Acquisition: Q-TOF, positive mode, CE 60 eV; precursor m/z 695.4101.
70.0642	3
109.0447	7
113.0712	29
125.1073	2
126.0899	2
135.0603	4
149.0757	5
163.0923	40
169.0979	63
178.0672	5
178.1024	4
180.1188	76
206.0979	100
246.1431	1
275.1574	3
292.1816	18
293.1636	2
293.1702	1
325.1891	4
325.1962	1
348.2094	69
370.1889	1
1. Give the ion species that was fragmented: [2M+H]+
2. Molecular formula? C19H26FN3O2
3. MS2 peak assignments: 206.0979 C12H13FNO+, 180.1188 C11H15FN+, 113.0712 C5H9N2O+
4. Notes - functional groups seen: amide; urea; benzene ring; piperidine; pyrrolidine; aryl fluoride
5. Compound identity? 4-(3-fluorophenyl)-N-(1-propanoylpyrrolidin-3-yl)piperidine-1-carboxamide
6. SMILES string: C1CN(C(=O)NC2CCN(C(=O)CC)C2)CCC1c1cccc(F)c1
